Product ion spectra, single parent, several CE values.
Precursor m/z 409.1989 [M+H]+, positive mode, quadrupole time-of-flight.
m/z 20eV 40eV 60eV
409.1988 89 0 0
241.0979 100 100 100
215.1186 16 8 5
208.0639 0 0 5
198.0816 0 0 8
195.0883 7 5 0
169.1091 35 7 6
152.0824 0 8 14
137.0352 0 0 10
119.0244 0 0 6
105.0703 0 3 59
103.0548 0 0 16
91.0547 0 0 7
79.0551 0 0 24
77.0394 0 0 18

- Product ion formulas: 241.0979 C14H13N2O2+; 215.1186 C13H15N2O+; 169.1091 C7H13N4O+; 152.0824 C7H10N3O+; 105.0703 C8H9+; 103.0548 C8H7+; 79.0551 C6H7+; 77.0394 C6H5+
- Determine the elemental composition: C21H24N6O3
- Output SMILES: Cc1ccc(Oc2ccc(NC(=O)N3CCC(c4nc(=O)[nH][nH]4)CC3)cn2)cc1C
